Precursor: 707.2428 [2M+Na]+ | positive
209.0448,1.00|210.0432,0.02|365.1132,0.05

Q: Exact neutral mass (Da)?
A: 342.1263
Q: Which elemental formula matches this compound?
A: C16H18N6OS
Q: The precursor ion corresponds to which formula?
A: C32H36N12NaO2S2+
Q: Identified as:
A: 3-[2-(5-ethyl-1,3-thiazol-2-yl)ethyl]-1-[6-(1H-pyrazol-1-yl)pyridin-3-yl]urea
Q: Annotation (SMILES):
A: c1nc(-n2cccn2)ccc1NC(=O)NCCc1ncc(CC)s1
Q: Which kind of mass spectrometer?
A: Bruker timsTOF Pro 2
Q: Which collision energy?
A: 60 eV
Q: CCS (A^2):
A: 254.5
